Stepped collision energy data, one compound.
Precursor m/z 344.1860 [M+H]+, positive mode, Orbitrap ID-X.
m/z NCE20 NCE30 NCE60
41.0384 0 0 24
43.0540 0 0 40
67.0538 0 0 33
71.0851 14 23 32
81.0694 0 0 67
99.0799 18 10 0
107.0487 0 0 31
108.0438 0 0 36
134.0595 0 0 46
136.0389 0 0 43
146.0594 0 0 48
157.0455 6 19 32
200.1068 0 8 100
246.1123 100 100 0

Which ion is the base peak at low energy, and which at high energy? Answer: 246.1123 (C14H16NO3+) and 200.1068 (C13H14NO+), respectively.
Question: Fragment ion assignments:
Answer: 246.1123 C14H16NO3+; 200.1068 C13H14NO+; 146.0594 C9H8NO+; 136.0389 C7H6NO2+; 134.0595 C8H8NO+; 108.0438 C6H6NO+; 107.0487 C7H7O+; 99.0799 C6H11O+
Question: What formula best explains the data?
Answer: C20H25NO4
Question: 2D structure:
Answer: CCCCCC(=O)Oc1ccccc1N1C(=O)C2CCCCC2C1=O
